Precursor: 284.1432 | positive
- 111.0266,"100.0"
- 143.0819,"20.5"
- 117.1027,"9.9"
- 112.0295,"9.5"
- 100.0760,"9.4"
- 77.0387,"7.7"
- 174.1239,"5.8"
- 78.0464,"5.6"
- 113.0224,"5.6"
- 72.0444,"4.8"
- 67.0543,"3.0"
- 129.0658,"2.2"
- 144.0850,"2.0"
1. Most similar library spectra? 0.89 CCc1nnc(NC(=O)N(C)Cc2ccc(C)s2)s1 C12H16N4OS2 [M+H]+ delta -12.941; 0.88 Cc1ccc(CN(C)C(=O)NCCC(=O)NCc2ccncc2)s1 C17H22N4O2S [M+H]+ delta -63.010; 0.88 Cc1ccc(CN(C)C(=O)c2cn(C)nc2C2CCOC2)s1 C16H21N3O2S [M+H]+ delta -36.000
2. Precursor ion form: [M+H]+
3. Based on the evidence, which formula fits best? C13H21N3O2S
4. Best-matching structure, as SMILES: Cc1ccc(CN(C)C(=O)NCCC(=O)N(C)C)s1
5. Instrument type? Bruker timsTOF Pro 2
6. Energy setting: 20/40/60 eV combined
7. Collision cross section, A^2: 164.1
